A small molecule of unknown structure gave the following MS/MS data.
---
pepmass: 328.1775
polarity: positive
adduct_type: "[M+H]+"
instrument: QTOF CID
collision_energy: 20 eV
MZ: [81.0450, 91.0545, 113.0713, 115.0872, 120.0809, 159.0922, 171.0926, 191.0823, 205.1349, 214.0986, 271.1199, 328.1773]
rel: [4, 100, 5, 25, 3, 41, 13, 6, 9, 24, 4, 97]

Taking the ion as [M+H]+, the neutral mass is 328.1775 - 1.0073 = 327.1702 Da.
The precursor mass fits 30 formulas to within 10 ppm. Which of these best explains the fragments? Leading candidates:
C17H21N5O2 +2.1 ppm, 100%
C15H26N3O3P -2.9 ppm, 84%
C12H22ClN9 +4.8 ppm, 82%
In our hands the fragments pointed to C17H21N5O2: +2.1 ppm, RDBE 10.
MS2 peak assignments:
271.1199 C14H15N4O2+, loss of C3H7N
214.0986 C12H12N3O+, loss of C5H10N2O
191.0823 C10H11N2O2+, loss of C7H11N3
171.0926 C11H11N2+, loss of C6H11N3O2
159.0922 C10H11N2+, loss of C7H11N3O2
115.0872 C5H11N2O+, loss of C12H11N3O
113.0713 C5H9N2O+, loss of C12H13N3O
91.0545 C7H7+, loss of C10H15N5O2; benzyl/tropylium
81.0450 C4H5N2+, loss of C13H17N3O2
Substructure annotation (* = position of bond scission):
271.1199 *C(=O)CN(*)C(=O)NCc1ccc(Cn2ccnc2)cc1
214.0986 *C(=O)NCc1ccc(Cn2ccnc2)cc1
171.0926 *Cc1ccc(Cn2ccnc2)cc1
159.0922 *c1ccc(Cn2ccnc2)cc1
Confirmed: C1(=O)CN(C(=O)NCc2ccc(Cn3ccnc3)cc2)CN1CC (C17H21N5O2).
